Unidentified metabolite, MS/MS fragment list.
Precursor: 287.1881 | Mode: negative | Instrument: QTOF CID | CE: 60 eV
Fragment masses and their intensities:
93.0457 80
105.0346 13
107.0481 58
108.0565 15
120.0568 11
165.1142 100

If [M-H]- is correct, the neutral compound is 287.1881 + 1.0073 = 288.1954 Da.
Of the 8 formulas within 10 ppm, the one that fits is C16H24N4O (+1.3 ppm, RDBE 7).
Assigned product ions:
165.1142 C8H13N4-, loss of C8H10O
120.0568 C6H6N3-, loss of C10H17NO
108.0565 C5H6N3-, loss of C11H17NO
105.0346 C7H5O-, loss of C9H18N4
93.0457 C5H5N2-, loss of C11H18N2O
Structural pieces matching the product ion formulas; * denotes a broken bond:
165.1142 *N1CCN(C)C(c2ncc[nH]2)C1
108.0565 *C(c1ncc[nH]1)N(*)C
93.0457 *CC(*)c1ncc[nH]1
Verdict: 2-(cyclohex-1-en-1-yl)-1-[3-(1H-imidazol-2-yl)-4-methylpiperazin-1-yl]ethan-1-one, formula C16H24N4O, SMILES CN1CCN(C(=O)CC2=CCCCC2)CC1c1ncc[nH]1.
